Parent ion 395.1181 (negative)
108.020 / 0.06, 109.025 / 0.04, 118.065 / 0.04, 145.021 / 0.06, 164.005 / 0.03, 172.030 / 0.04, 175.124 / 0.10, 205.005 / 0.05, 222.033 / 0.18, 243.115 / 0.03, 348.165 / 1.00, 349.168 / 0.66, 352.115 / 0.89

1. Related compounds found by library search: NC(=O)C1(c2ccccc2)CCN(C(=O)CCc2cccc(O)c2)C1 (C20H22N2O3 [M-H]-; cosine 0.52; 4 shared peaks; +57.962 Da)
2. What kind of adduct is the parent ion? [M-H]-
3. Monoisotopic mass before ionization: 396.1256
4. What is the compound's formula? C20H20N4O3S
5. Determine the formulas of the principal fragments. 352.115 C19H18N3O2S-; 222.033 C9H8N3O2S-; 175.124 C11H15N2-; 118.065 C8H8N-; 108.020 C4H2N3O-
6. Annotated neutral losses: CHNO (isocyanic acid) to 352.115
7. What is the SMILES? NC(=O)C1(c2ccccc2)CCN(C(=O)CCc2nc(-c3cccs3)no2)C1
8. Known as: 3-phenyl-1-{3-[3-(thiophen-2-yl)-1,2,4-oxadiazol-5-yl]propanoyl}pyrrolidine-3-carboxamide
9. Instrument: Bruker timsTOF Pro 2
10. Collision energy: 20/40/60 eV combined
11. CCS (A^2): 196.8
